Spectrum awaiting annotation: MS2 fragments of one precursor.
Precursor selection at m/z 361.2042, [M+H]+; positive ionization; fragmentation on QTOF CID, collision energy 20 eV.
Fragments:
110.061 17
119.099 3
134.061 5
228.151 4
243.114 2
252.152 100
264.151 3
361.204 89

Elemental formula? C19H25FN4O2
Resolved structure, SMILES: c1nc(C)ccc1CC(=O)NCC1CC(F)CN1Cc1c(C)noc1C
